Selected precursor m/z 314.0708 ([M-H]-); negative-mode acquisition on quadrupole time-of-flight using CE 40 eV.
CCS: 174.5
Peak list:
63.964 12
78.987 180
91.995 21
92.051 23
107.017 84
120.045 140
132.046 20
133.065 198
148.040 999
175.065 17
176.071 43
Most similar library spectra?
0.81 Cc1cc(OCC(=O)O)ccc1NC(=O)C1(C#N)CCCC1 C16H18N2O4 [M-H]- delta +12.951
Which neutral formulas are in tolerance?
C13H17NO6S (+1.3 ppm), C13H18Cl2F3N (+3.9 ppm), C9H17NO11 (-6.6 ppm), C11H20ClFNO4P (-6.9 ppm), C11H16F3NO4S (+9.1 ppm); 56 CHNOPSFCl formulas within 10 ppm
Molecular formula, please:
C13H17NO6S
Major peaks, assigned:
148.040 C8H6NO2-; 133.065 C9H9O-; 78.987 CH3O2S-
Compound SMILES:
Cc1cc(OCC(=O)O)ccc1NC(=O)C(C)S(C)(=O)=O
What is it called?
2-[4-(2-methanesulfonylpropanamido)-3-methylphenoxy]acetic acid
